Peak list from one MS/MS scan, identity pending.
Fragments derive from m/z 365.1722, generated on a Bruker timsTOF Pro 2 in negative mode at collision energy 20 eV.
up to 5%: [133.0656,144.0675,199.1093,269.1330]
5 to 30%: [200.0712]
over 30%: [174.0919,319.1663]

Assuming [M+HCOO]-, what neutral mass results? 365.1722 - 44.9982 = 320.1740 Da.
Q: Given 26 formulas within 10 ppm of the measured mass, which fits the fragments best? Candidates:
C17H24N2O4 +1.2 ppm, 99%
C11H25N6O3P +4.4 ppm, 100%
C15H21FN6O -6.5 ppm, 100%
C17H25ClN4 -8.7 ppm, 100%
On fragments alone C17H24N2O4 and C17H25ClN4 are a draw. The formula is C17H24N2O4 (+1.2 ppm, RDBE 7).
Working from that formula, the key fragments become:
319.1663 C17H23N2O4-, loss of formic acid from the adduct (CH2O2)
200.0712 C12H10NO2-, loss of C6H15NO4
174.0919 C11H12NO-, loss of C7H13NO5
Identified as 3-(1-hydroxy-4-methoxybutan-2-yl)-1-[(1S)-1-(3-methyl-1-benzofuran-2-yl)ethyl]urea (C17H24N2O4); SMILES: COCCC(CO)NC(=O)NC(C)c1oc2ccccc2c1C
Some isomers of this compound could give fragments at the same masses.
